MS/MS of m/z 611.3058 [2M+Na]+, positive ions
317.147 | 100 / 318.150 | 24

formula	C15H22N2O4
precursor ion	C30H44N4NaO8+
name	methyl 2-{[(5-cyclopropyl-1,2-oxazol-3-yl)formamido]methyl}-4-methylpentanoate
smiles	COC(=O)C(CNC(=O)c1cc(C2CC2)on1)CC(C)C
instrument	Bruker timsTOF Pro 2
collision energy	60 eV
ccs	259.6
